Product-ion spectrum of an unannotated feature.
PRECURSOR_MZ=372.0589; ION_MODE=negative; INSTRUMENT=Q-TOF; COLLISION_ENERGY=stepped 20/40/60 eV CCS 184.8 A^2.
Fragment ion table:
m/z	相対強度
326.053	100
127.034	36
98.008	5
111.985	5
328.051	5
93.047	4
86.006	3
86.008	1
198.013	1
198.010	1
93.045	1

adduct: [M+HCOO]-
formula: C14H15ClFN3OS
smiles: Cc1ncc(CNC(=O)NC(C)c2ccc(F)cc2Cl)s1
